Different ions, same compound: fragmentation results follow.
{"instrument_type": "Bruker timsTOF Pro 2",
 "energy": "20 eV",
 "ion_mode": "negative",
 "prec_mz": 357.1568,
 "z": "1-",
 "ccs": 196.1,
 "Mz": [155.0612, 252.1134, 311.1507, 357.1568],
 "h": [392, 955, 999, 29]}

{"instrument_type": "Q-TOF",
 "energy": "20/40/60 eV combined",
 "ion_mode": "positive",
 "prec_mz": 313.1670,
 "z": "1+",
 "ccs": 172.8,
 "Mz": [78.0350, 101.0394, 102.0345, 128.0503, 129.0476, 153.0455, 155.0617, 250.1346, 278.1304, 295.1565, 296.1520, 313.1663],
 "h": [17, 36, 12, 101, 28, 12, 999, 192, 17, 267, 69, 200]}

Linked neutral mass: 312.1586 from 357.1568 as [M+HCOO]-, 312.1597 from 313.1670 as [M+H]+
{"formula": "C17H20N4O2", "fragments": "from the [M+H]+ precursor, 295.1565 C17H19N4O+; 250.1346 C16H16N3+; 155.0617 C10H7N2+; 128.0503 C9H6N+; 101.0394 C8H5+", "smiles": "N#Cc1c(CN2CCCC(O)(CC(N)=O)C2)cn2ccccc12"}
